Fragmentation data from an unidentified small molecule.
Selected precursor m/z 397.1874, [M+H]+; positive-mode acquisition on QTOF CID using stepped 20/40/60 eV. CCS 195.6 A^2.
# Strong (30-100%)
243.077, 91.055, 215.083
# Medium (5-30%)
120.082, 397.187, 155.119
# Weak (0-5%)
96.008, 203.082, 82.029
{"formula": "C21H24N4O4", "smiles": "C1CC2C(=O)N(C)CC2N(C(=O)Cn2c(=O)ccn(Cc3ccccc3)c2=O)C1"}
